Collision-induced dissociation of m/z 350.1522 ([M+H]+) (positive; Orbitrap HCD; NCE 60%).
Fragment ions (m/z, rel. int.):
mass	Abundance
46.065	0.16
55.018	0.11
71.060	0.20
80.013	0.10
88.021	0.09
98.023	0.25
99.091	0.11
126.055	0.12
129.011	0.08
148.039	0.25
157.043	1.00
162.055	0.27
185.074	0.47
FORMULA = C17H23N3O3S
SMILES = CCN=C1SC(C(=O)Nc2cccc(OCC)c2)CC(=O)N1CC
